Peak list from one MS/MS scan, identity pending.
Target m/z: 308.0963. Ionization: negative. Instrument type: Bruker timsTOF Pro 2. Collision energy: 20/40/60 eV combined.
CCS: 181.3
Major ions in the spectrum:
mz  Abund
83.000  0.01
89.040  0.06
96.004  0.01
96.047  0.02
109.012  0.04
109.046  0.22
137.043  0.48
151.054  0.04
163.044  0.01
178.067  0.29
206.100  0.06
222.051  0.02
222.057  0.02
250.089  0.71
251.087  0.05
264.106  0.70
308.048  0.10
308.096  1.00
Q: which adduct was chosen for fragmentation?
[M-H]-
So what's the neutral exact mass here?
309.1035
What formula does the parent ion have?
C15H18NO4S-
For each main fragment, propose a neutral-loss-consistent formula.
264.106 C14H18NO2S-; 250.089 C13H16NO2S-; 137.043 C8H9S-
Which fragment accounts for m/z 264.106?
C14H18NO2S-
Mass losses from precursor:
CO2 (carbon dioxide) to 264.106
So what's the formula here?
C15H19NO4S
What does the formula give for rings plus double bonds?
7
Groups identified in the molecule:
carboxylic acid, amide, morpholine, thiophene
Enter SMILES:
O=C(O)CC1COCCN1C(=O)c1csc2c1CCCC2
Molecule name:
2-[4-(4,5,6,7-tetrahydro-1-benzothiophene-3-carbonyl)morpholin-3-yl]acetic acid
